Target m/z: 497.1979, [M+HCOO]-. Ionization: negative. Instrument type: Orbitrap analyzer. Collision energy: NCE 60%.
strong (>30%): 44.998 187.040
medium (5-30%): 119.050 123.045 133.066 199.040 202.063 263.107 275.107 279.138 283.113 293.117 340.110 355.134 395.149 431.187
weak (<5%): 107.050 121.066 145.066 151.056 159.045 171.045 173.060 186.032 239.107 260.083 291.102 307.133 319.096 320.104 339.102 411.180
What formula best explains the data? C24H30F2O6
What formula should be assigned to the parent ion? C25H31F2O8-
Give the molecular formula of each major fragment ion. 431.187 C24H28FO6-, 395.149 C23H23O6-, 202.063 C12H10O3-, 173.060 C11H9O2-, 171.045 C11H7O2-, 133.066 C9H9O-, 123.045 C7H7O2-, 119.050 C8H7O-
State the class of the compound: Hydroxysteroids
Name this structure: Fluocinolone acetonide
Structure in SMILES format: CC1(C)OC2CC3C4CC(F)C5=CC(=O)C=CC5(C)C4(F)C(O)CC3(C)C2(C(=O)CO)O1
